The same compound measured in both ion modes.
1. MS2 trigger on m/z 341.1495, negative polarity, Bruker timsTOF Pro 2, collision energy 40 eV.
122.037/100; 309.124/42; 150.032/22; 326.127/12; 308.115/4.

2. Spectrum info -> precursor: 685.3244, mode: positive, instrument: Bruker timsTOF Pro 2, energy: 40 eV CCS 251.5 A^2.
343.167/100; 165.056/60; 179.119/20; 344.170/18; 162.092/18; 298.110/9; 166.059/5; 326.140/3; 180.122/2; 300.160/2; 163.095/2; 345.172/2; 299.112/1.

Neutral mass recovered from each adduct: 342.1568 from 341.1495 as [M-H]-; 342.1586 from 685.3244 as [2M+H]+.
FORMULA	C19H22N2O4
FRAGMENTS	from the [M-H]- precursor, 326.127 C18H18N2O4-; 309.124 C18H17N2O3-; 308.115 C18H16N2O3-; 150.032 C8H6O3-; 122.037 C7H6O2-
NAME	N-{[4-(dimethylcarbamoyl)phenyl]methyl}-2-hydroxy-3-methoxy-5-methylbenzamide
SMILES	COc1cc(C)cc(C(=O)NCc2ccc(C(=O)N(C)C)cc2)c1O
